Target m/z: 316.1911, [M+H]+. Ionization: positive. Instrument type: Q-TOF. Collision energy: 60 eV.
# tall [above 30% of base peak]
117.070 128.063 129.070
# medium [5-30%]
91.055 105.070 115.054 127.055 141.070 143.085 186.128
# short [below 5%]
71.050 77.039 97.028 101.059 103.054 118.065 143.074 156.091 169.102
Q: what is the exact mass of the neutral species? 315.1834
Formula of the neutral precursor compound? C19H25NO3
Determine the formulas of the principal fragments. 141.070 C11H9+; 129.070 C10H9+; 128.063 C10H8+; 127.055 C10H7+; 117.070 C9H9+; 115.054 C9H7+; 105.070 C8H9+; 91.055 C7H7+
Which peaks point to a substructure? 91.055 = benzyl/tropylium, 77.039 = phenyl
Moieties: amide; methoxy; benzene ring
Molecular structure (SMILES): COC1(C(=O)N2Cc3ccccc3C3(CCCC3)C2)CCOC1
